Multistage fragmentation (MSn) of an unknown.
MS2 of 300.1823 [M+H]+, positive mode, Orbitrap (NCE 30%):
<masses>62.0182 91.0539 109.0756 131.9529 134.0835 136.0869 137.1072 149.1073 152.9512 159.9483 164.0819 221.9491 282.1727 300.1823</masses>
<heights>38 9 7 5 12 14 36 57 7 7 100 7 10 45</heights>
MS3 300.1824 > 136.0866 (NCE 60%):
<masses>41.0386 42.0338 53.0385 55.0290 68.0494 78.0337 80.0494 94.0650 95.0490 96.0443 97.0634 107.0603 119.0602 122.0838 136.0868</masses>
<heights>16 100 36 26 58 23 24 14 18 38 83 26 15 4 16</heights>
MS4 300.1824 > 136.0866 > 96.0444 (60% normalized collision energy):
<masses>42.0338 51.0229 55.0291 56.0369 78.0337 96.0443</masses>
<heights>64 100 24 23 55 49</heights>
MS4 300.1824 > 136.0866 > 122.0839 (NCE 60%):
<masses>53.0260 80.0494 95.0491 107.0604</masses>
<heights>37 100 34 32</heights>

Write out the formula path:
C16H22N5O+ -(C9H12N2O)-> C7H10N3+ -(N)-> C7H10N2+
What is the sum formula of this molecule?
C16H21N5O
Structure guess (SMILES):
Cc1nc2n(n1)CC(C(=O)Nc1ccccc1N(C)C)CC2
